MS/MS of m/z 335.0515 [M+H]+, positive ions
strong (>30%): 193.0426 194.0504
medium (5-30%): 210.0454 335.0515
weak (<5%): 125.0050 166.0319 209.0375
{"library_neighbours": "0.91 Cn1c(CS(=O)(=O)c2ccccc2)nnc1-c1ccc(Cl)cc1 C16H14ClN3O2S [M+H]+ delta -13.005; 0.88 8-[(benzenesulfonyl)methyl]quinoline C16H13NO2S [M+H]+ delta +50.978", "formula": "C15H14N2O3S2", "rdbe": "10", "smiles": "Cc1sc2nc(CS(=O)(=O)c3ccccc3)[nH]c(=O)c2c1C", "instrument": "Orbitrap ID-X", "collision_energy": "30% (normalized)"}
